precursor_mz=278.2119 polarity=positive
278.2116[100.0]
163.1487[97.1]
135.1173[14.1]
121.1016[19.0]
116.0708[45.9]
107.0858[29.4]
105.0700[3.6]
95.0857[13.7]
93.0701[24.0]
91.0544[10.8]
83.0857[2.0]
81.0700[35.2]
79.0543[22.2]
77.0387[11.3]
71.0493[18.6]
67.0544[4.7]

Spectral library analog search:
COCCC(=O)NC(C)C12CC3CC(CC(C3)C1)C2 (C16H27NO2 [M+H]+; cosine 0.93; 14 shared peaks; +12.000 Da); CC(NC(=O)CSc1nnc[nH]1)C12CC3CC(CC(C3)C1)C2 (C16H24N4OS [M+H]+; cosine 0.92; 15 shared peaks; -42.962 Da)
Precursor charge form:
[M+H]+
If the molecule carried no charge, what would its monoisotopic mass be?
277.2042
What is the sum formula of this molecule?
C17H27NO2
Interpreted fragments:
163.1487 C12H19+, 116.0708 C5H10NO2+, 81.0700 C6H9+
Identify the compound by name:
N-[1-(adamantan-1-yl)ethyl]oxolane-2-carboxamide
Resolved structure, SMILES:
CC(NC(=O)C1CCCO1)C12CC3CC(CC(C3)C1)C2
Which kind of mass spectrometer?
Bruker timsTOF Pro 2
Which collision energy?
20/40/60 eV combined
CCS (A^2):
168.2
